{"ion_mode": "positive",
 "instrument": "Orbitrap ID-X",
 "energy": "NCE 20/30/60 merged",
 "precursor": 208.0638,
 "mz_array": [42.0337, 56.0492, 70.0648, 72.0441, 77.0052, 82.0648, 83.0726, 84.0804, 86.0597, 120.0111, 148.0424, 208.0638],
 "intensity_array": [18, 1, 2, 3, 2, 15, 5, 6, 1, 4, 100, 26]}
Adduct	[M+H]+
Neutral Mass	207.0565
Formula	C7H13NO4S
Rdbe	2
Smiles	S1(=O)(=O)CCN(C)C(CC(=O)O)C1
